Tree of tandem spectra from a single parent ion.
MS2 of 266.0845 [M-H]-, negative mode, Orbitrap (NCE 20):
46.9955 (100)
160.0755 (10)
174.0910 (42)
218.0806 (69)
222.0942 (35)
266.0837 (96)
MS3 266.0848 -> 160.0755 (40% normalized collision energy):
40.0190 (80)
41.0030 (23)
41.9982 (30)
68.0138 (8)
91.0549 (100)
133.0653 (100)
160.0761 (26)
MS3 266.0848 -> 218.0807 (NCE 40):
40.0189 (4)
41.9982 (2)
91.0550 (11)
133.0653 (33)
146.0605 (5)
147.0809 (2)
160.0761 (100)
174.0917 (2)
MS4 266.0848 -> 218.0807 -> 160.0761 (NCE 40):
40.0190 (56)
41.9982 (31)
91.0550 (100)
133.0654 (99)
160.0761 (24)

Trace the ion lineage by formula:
C13H16NO3S- -(C3H6O2S)-> C10H10NO-
C13H16NO3S- -(CH4S)-> C12H12NO3- -(C2H2O2)-> C10H10NO-
Formula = C13H17NO3S
Smiles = C(CCSC)(NC(=O)c1ccc(C)cc1)C(=O)O
